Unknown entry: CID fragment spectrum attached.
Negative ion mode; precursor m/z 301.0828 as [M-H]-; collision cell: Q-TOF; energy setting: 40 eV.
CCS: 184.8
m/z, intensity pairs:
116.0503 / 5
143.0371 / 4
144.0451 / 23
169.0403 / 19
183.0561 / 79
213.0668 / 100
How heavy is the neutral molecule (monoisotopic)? 302.0903. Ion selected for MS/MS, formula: C15H13N2O5-. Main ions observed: 213.0668 C12H9N2O2-; 183.0561 C11H7N2O-; 169.0403 C10H5N2O-; 144.0451 C9H6NO-; 116.0503 C8H6N-. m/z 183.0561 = C11H7N2O-. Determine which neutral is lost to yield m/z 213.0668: C3H4O3. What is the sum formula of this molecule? C15H14N2O5. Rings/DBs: 10. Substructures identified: carboxylic acid, amide, benzene ring, pyridine, morpholine. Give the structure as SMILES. O=C(O)C1CN(C(=O)c2cc(O)nc3ccccc23)CCO1.
